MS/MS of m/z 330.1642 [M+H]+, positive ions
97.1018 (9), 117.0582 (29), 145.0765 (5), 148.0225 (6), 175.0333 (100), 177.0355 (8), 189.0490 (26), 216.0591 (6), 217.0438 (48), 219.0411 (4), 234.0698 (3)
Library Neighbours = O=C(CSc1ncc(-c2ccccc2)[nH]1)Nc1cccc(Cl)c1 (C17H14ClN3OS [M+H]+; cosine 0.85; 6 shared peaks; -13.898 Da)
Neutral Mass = 329.1562
Formula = C18H23N3OS
Fragments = 217.0438 C11H9N2OS+; 216.0591 C11H10N3S+; 189.0490 C10H9N2S+; 175.0333 C9H7N2S+; 97.1018 C7H13+
Name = N-(2-methylcyclohexyl)-2-[(4-phenyl-1H-imidazol-2-yl)sulfanyl]acetamide
Smiles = C1CCCC(C)C1NC(=O)CSc1nc(-c2ccccc2)c[nH]1
Instrument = Bruker timsTOF Pro 2
Collision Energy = 40 eV
Ccs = 187.0
